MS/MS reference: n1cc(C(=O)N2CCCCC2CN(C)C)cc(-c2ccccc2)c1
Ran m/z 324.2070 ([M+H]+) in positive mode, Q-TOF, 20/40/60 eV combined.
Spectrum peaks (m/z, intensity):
strong (>30%): 154.066 [C11H8N+] 279.151 [C18H19N2O+]
medium (5-30%): 127.055 182.061 [C12H8NO+] 324.208 [C20H26N3O+]
